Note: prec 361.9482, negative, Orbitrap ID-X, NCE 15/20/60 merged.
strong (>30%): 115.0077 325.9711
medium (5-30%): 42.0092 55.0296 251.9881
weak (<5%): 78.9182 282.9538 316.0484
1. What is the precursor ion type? [M+Cl]-
2. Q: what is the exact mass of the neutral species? 326.9789
3. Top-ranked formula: C10H10BrN5OS
4. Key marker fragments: 78.9182 = bromide
5. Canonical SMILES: Cn1nnnc1SCC(=O)Nc1cccc(Br)c1
